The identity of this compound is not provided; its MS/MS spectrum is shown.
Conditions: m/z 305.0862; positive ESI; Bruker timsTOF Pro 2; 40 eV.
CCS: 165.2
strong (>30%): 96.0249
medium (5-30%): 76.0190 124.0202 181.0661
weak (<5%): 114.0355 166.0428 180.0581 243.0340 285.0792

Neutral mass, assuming [M+H]+: 305.0862 - 1.0073 = 304.0789 Da.
Of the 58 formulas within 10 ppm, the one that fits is C16H14ClFN2O (+3.5 ppm, RDBE 10).
Assign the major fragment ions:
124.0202 C6H3FNO+, loss of C10H12ClN
96.0249 C5H3FN+, loss of C11H12ClNO
Assign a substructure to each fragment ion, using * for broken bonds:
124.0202 *C(=O)c1ncccc1F
96.0249 *c1ncccc1F
Best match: C1CCN(C(=O)c2ncccc2F)c2ccc(Cl)cc2C1 [C16H14ClFN2O]
